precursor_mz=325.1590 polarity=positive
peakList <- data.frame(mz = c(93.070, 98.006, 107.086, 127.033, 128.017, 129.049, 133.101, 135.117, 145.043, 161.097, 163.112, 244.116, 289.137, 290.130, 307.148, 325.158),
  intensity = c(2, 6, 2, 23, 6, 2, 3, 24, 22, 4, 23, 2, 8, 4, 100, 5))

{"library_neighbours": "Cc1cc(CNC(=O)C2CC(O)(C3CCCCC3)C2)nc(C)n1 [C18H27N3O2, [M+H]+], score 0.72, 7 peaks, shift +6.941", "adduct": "[M+H]+", "formula": "C16H24N2O3S", "fragments": "307.148 C16H23N2O2S+, 289.137 C16H21N2OS+, 163.112 C11H15O+, 145.043 C5H9N2OS+, 135.117 C10H15+, 128.017 C5H6NOS+, 127.033 C5H7N2S+, 98.006 C4H4NS+", "neutral_losses": "H2O (water) to 307.148, H4O2 (two waters) to 289.137", "smiles": "O=C(NCc1nc(CO)cs1)C1CC(O)(C2CCCCC2)C1", "instrument": "Bruker timsTOF Pro 2", "collision_energy": "20 eV"}
